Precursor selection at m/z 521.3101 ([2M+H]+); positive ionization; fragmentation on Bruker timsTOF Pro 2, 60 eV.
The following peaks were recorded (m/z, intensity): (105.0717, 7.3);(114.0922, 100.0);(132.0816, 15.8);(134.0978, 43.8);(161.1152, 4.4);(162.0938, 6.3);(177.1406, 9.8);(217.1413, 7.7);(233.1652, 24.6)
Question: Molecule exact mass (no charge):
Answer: 260.1525
Question: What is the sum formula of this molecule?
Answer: C15H20N2O2
Question: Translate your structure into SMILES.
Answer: CCC(=O)N1CCCNC(=O)C1Cc1ccccc1
